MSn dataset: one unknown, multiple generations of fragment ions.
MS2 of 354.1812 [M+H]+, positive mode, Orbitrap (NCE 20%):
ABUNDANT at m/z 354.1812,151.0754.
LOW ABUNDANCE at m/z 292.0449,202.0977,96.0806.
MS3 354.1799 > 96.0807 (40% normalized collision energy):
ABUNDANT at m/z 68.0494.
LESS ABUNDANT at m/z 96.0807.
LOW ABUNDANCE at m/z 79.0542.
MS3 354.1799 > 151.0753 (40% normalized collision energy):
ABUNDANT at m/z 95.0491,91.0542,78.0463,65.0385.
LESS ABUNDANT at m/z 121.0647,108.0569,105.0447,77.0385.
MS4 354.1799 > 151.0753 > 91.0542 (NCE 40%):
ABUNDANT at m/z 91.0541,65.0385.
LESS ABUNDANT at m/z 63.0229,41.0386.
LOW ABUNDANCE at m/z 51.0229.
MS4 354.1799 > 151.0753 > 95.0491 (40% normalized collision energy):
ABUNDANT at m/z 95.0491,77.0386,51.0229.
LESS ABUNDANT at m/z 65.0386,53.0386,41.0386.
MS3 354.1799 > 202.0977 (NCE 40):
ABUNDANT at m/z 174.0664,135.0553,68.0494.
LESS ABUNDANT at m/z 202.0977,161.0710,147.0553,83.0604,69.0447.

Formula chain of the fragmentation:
C20H24N3O3+ -(C11H13N3O)-> C9H11O2+ -(C2H4O2)-> C7H7+
C20H24N3O3+ -(C11H13N3O)-> C9H11O2+ -(C3H4O)-> C6H7O+
C20H24N3O3+ -(C9H12O2)-> C11H12N3O+
Question: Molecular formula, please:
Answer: C20H23N3O3
Question: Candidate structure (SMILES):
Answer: c12ccccc1nc(N1CCN(Cc3cc(OC)cc(OC)c3)CC1)o2
